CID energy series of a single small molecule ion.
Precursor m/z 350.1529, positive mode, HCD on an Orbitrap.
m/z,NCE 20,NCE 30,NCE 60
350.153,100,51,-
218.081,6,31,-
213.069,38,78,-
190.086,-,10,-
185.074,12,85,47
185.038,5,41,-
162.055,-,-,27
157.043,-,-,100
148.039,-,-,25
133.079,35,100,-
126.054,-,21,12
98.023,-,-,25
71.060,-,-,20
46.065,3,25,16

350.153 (C17H24N3O3S+) dominates at low energy and 157.043 (C6H9N2OS+) at high energy.
1. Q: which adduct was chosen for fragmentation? [M+H]+
2. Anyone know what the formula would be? C17H23N3O3S
3. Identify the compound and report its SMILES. CCN=C1SC(C(=O)Nc2cccc(OCC)c2)CC(=O)N1CC
